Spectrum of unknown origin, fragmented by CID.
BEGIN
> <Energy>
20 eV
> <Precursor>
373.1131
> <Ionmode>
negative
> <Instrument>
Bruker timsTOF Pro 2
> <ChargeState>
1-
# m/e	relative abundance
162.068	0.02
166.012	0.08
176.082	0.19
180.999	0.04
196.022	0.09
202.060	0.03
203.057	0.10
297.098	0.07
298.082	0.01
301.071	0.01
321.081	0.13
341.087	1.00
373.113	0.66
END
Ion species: [M-H]-. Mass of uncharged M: 374.1202. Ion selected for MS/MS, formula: C15H16F3N4O4-. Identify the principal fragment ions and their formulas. 341.087 C14H12F3N4O3-, 203.057 C9H7N4O2-, 176.082 C9H10N3O-. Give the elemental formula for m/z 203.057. C9H7N4O2-. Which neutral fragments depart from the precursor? CH4O (methanol) to 341.087. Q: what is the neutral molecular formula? C15H17F3N4O4. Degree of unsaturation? 8. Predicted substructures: ester, amide, methoxy, pyrazole, pyrimidine, trifluoromethyl. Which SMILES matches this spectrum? COC(=O)C(CC(F)(F)F)NC(=O)Cc1c(C)nc2cc(=O)[nH]n2c1C. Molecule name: methyl 2-(2-{5,7-dimethyl-2-oxo-1H,2H-pyrazolo[1,5-a]pyrimidin-6-yl}acetamido)-4,4,4-trifluorobutanoate.
